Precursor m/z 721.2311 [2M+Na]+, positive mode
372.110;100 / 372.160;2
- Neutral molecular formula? C15H19N5O3S
- Which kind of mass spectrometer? Bruker timsTOF Pro 2
- Energy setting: 20 eV
- CCS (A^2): 251.0
